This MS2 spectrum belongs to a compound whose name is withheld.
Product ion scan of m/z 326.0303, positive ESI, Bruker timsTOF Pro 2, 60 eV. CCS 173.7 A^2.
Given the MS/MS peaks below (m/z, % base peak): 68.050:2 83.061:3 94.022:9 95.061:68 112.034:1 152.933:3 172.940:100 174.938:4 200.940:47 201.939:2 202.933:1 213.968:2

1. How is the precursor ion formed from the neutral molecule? [M+H]+
2. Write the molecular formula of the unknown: C13H13BrFN3O
3. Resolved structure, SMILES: CN(Cc1cnn(C)c1)C(=O)c1cc(F)cc(Br)c1
